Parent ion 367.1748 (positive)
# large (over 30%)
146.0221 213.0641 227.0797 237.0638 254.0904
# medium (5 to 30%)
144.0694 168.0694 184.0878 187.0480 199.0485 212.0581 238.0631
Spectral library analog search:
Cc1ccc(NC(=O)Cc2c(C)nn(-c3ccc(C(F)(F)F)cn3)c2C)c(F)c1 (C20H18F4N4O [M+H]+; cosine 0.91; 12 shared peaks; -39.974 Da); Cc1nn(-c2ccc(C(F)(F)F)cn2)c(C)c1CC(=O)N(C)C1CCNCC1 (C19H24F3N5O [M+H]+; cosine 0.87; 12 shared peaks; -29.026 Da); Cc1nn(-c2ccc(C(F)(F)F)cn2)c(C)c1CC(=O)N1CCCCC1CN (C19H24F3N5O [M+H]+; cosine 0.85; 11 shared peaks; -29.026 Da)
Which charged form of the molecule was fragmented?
[M+H]+
Determine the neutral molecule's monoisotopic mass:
366.1667
Which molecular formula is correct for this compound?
C18H21F3N4O
What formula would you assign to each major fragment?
254.0904 C12H11F3N3+, 237.0638 C12H8F3N2+, 146.0221 C6H3F3N+
What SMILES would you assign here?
n1c(C)c(CC(=O)NC(C)C2CC2)c(C)n1-c1ccc(C(F)(F)F)cn1
Instrument:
Bruker timsTOF Pro 2
Collision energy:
60 eV
Collision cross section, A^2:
192.3
